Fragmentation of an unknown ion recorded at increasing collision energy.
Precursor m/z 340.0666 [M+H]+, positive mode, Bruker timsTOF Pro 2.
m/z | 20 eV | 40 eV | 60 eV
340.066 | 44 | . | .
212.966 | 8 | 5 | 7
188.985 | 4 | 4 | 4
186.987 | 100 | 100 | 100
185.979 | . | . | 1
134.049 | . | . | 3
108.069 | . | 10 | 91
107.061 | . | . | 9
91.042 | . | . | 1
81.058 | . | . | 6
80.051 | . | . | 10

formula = C14H18BrN3O2
name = rac-1-(3-bromo-2-methylpyridin-4-yl)-3-[(2R,3S)-2-cyclopropyloxolan-3-yl]urea
smiles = Cc1nccc(NC(=O)NC2CCOC2C2CC2)c1Br
